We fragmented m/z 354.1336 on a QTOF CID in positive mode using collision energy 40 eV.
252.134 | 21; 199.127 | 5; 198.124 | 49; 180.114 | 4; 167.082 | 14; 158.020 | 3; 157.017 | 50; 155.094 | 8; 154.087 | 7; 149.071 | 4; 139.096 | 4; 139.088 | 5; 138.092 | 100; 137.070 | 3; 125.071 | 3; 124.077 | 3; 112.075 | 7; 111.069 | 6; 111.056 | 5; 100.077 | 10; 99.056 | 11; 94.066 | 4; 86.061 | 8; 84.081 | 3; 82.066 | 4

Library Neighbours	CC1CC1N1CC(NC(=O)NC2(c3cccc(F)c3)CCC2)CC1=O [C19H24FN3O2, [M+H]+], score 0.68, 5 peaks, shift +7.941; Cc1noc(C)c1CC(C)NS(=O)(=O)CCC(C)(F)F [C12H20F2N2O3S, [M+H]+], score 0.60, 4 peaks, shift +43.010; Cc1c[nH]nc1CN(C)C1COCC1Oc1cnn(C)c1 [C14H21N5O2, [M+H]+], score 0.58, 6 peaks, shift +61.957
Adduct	[M+H]+
Formula	C15H20ClN5O3
Precursor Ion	C15H21ClN5O3+
Fragments	198.124 C9H16N3O2+, 157.017 C6H6ClN2O+, 138.092 C8H12NO+
Smiles	CN(C(=O)CCn1cc(Cl)cn1)C1COCC1Oc1cnn(C)c1
Name	3-(4-chloro-1H-pyrazol-1-yl)-N-methyl-N-[(3S,4S)-4-[(1-methyl-1H-pyrazol-4-yl)oxy]oxolan-3-yl]propanamide
